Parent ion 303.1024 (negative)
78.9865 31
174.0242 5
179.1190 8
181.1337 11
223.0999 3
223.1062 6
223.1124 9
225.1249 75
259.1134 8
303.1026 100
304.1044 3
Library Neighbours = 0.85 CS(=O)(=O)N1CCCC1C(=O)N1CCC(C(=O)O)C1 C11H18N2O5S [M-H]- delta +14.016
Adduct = [M-H]-
Neutral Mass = 304.1093
Formula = C12H20N2O5S
Precursor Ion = C12H19N2O5S-
Fragments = 259.1134 C11H19N2O3S-, 225.1249 C11H17N2O3-, 181.1337 C10H17N2O-, 179.1190 C10H15N2O-, 78.9865 CH3O2S-
Smiles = C1CC(C(=O)N2CCCC(C(=O)O)C2)N(S(C)(=O)=O)C1
Instrument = Bruker timsTOF Pro 2
Collision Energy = 20 eV
